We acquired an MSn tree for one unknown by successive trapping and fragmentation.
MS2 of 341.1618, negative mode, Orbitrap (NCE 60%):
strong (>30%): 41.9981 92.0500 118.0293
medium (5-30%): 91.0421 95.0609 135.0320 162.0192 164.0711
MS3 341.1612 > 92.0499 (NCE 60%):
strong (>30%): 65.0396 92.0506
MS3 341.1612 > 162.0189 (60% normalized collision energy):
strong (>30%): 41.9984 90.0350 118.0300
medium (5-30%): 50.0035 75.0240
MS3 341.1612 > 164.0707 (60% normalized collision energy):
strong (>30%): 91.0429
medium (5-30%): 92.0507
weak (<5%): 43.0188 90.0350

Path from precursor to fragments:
C18H21N4O3- -(C12H15N3O3)-> C6H6N-
C18H21N4O3- -(C10H17N3)-> C8H4NO3-
C18H21N4O3- -(C9H11N3O)-> C9H10NO2-
Ionization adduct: [M-H]-. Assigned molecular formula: C18H22N4O3. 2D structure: CCOC(=O)c1ccc(NC(=O)N2CCC(c3cnn(C)c3)C2)cc1.
